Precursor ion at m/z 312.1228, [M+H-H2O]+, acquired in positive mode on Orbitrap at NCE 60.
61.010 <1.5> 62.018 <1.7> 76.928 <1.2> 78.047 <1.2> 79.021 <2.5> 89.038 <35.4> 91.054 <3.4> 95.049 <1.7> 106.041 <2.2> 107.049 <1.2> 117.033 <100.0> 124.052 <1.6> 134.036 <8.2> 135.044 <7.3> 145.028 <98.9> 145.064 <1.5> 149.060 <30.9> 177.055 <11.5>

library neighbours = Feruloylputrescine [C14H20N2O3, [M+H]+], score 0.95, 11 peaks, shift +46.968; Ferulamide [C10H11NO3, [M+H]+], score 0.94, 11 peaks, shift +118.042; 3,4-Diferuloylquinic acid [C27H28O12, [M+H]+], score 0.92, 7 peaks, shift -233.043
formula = C18H19NO5
fragments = 145.028 C9H5O2+, 117.033 C8H5O+, 89.038 C7H5+
diagnostic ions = 177.055 = feruloyl acylium, 91.054 = benzyl/tropylium
smiles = COc1cc(C=CC(=O)NCC(O)c2ccc(O)cc2)ccc1O
name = N-Feruloyloctopamine
reported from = Solanum melongena, Caroxylon tetrandrum, Solanum tuberosum and others
